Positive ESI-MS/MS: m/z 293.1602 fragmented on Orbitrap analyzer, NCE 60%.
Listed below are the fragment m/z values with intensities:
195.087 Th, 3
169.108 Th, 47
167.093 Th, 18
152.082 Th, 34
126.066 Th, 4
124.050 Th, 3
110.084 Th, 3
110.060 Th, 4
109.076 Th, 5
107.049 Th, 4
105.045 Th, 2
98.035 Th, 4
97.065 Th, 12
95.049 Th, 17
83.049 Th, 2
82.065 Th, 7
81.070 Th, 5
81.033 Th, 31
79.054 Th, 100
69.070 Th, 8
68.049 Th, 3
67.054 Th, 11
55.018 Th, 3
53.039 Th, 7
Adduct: [M+H]+
Formula: C14H20N4O3
Smiles: O=C(C1CC2CCC1O2)N1CCC(c2n[nH]c(=O)[nH]2)CC1
